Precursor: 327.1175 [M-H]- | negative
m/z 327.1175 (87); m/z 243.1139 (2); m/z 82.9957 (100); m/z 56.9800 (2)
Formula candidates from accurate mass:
C18H20N2O2S (+0.7 ppm), C18H17F5 (-0.8 ppm), C15H18F6O (-4.3 ppm); 30 CHNOPSFCl formulas within 5 ppm
Give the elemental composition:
C18H20N2O2S
Write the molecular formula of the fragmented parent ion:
C18H19N2O2S-
Assign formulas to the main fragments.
82.9957 C4H3S-
Translate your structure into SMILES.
CC1CCN(C(=O)c2cccc(NC(=O)c3cccs3)c2)CC1
Instrument:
Orbitrap ID-X, MSn scans merged into one pseudo-MS2
Energy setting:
NCE 20/40/45/60 merged
